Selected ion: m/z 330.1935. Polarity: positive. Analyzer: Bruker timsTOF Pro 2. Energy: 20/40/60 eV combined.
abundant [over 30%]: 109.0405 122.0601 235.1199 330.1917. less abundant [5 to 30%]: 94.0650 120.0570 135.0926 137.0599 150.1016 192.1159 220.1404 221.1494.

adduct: [M+H]+
formula: C17H23N5O2
smiles: COC1CC(CNC(=O)c2c(C)ccn2C)N(c2ccncn2)C1
name: N-{[(2R,4R)-4-methoxy-1-(pyrimidin-4-yl)pyrrolidin-2-yl]methyl}-1,3-dimethyl-1H-pyrrole-2-carboxamide
